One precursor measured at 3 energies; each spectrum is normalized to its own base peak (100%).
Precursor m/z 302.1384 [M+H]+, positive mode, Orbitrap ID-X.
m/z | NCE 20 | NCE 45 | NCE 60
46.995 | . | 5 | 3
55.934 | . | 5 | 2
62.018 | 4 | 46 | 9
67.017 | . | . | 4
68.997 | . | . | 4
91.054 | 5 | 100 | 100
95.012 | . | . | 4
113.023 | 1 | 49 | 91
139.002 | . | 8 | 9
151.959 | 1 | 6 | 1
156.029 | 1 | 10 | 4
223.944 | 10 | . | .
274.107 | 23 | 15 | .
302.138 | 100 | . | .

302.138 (C17H20NO4+) rules the low-energy spectrum, and 91.054 (C7H7+) rules the high-energy one.
What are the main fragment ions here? 274.107 C15H16NO4+; 113.023 C5H5O3+; 91.054 C7H7+. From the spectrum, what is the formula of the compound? C17H19NO4. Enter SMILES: CCOc1coc(C(=O)NCCCc2ccccc2)cc1=O.
